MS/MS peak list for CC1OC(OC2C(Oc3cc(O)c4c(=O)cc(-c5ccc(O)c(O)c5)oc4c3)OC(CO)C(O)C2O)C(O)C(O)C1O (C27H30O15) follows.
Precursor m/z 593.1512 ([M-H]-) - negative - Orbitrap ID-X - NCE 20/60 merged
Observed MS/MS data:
| Peak m/z | Rel. Int. | annotation |
| ----- | ----- | ----- |
| 284.033 | 70 | C15H8O6- |
| 285.040 | 100 | C15H9O6- |
| 593.152 | 12 | C27H29O15- |
